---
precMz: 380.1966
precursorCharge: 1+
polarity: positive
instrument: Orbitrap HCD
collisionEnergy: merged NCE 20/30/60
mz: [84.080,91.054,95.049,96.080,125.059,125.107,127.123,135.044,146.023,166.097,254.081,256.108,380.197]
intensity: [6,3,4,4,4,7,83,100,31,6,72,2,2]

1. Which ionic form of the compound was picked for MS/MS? [M+H]+
2. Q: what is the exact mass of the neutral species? 379.1896
3. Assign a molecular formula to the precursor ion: C22H26N3O3+
4. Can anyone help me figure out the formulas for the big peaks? 254.081 C15H12NO3+; 146.023 C8H4NO2+; 135.044 C8H7O2+; 127.123 C7H15N2+; 125.107 C7H13N2+; 96.080 C6H10N+; 95.049 C6H7O+; 84.080 C5H10N+
5. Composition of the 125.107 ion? C7H13N2+
6. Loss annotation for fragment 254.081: C7H14N2
7. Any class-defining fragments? 135.044 = methylenedioxybenzyl or methoxybenzoyl
8. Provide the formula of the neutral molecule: C22H25N3O3
9. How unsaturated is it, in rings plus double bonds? 12
10. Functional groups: amide; methoxy; tertiary amine; benzene ring; piperazine; pyrrolidine
11. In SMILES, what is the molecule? COc1ccc(C(=O)Nc2ccccc2C(=O)N2CCN3CCCC3C2)cc1
